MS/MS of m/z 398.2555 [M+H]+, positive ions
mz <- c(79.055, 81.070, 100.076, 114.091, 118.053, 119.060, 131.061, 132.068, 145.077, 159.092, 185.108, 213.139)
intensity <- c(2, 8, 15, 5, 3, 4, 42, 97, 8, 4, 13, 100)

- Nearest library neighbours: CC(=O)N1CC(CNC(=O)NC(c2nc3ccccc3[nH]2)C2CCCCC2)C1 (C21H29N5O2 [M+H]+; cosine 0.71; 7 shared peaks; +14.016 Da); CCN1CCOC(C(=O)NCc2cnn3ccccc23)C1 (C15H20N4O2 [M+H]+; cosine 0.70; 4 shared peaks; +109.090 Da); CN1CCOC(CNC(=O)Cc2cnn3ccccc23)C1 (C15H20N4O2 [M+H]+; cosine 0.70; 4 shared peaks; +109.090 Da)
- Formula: C22H31N5O2
- DBE: 10
- Structure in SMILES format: O=C(NC(c1nc2ccccc2[nH]1)C1CCCCC1)N1CC(N2CCC(O)C2)C1
- Instrument: Bruker timsTOF Pro 2
- Collision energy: 60 eV
- CCS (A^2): 206.1
